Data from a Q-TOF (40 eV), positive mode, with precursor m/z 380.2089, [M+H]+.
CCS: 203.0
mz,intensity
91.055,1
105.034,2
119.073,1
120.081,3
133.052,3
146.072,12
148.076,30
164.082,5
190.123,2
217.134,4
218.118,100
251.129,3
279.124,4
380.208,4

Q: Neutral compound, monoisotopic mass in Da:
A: 379.2008
Q: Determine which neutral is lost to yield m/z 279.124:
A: C5H11NO
Q: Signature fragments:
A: 105.034 = benzoyl
Q: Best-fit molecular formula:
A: C21H25N5O2
Q: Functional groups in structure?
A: amide; benzene ring; pyrimidine
Q: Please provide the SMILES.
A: Cc1[nH]c2ncnc(NC(=O)c3ccc(CN(C)C(=O)C(C)C)cc3)c2c1C
